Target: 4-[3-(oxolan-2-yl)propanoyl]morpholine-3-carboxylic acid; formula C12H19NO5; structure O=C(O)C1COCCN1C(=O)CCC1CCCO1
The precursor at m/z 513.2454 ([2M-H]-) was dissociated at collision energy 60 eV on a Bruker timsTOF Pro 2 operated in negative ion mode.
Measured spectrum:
```
130.049   10%
143.071   100% = C7H11O3-
143.076   24% = C10H9N-
```
